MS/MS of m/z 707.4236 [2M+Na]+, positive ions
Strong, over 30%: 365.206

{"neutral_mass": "342.2168", "formula": "C18H26N6O", "precursor_ion": "C36H52N12NaO2+", "rdbe": "9", "instrument": "Bruker timsTOF Pro 2", "collision_energy": "stepped 20/40/60 eV", "ccs": "259.4"}
